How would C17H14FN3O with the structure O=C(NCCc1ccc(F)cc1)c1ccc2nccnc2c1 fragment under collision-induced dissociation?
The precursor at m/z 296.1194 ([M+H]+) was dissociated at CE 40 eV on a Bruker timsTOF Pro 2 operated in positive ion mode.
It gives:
77.0389 [16] C6H5+
102.0340 [4]
103.0549 [93]
123.0612 [73] C8H8F+
129.0456 [44]
130.0533 [100]
144.0685 [3]
157.0404 [51] C9H5N2O+
159.0546 [8] C9H7N2O+
174.0667 [32] C9H8N3O+
186.0665 [3] C10H8N3O+
296.1185 [3] C17H15FN3O+
Collision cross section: 168.4
